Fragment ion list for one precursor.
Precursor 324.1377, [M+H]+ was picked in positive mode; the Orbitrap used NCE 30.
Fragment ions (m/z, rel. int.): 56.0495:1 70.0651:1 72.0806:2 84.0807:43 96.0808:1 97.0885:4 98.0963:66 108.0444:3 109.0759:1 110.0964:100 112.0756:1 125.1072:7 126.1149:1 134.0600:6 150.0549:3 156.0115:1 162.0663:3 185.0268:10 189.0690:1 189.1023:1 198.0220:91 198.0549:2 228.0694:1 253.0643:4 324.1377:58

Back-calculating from [M+H]+, 324.1377 - 1.0073 yields a neutral mass of 323.1304 Da.
Formula: C15H21N3O3S, +0.2 ppm, RDBE 7 (one of 20 candidates at 5 ppm).
What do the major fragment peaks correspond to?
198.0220 C8H8NO3S+, loss of C7H14N2
125.1072 C7H13N2+, loss of C8H9NO3S
110.0964 C7H12N+, loss of C8H10N2O3S
98.0963 C6H12N+, loss of C9H10N2O3S
84.0807 C5H10N+, loss of C10H12N2O3S
Observed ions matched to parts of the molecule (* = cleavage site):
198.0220 *S(=O)(=O)c1ccc(NC(C)=O)cc1
125.1072 *N1CC(N2CCCC2)C1
110.0964 *CC(C*)N1CCCC1
84.0807 *C(*)N1CCCC1
The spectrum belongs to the C15H21N3O3S compound CC(=O)Nc1ccc(S(=O)(=O)N2CC(N3CCCC3)C2)cc1.
